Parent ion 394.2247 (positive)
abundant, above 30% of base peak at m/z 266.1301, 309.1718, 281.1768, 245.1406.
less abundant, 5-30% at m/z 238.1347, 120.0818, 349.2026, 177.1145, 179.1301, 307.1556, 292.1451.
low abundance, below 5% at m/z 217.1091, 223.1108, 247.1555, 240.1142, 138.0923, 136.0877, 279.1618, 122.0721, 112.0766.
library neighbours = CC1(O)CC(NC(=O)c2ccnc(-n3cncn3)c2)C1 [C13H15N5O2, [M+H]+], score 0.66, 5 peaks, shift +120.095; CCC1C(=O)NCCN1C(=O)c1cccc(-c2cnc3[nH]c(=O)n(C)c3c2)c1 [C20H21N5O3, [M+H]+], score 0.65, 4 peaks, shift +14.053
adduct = [M+H]+
formula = C22H27N5O2
fragments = 309.1718 C18H21N4O+; 281.1768 C17H21N4+; 266.1301 C16H16N3O+
rdbe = 12
smiles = N1(c2ccc(NC(=O)C(N)c3ccccc3C)cn2)CCN(C(=O)C2CC2)CC1
instrument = Bruker timsTOF Pro 2
collision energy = 40 eV
ccs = 205.9
